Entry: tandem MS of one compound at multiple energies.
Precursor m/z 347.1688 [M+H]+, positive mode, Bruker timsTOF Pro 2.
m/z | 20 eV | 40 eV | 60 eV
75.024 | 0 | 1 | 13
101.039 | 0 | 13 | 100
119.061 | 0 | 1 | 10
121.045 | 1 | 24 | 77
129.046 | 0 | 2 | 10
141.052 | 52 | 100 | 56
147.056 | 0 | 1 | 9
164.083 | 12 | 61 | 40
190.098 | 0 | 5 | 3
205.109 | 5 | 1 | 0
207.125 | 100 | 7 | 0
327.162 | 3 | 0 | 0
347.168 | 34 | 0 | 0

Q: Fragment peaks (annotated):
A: 207.125 C10H15N4O+, 164.083 C8H10N3O+, 141.052 C8H7F2+, 121.045 C8H6F+
Q: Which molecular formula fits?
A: C18H20F2N4O
Q: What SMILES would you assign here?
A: C(C)(c1ccc(F)cc1F)N1CCN(c2cc(C(N)=O)ccn2)CC1
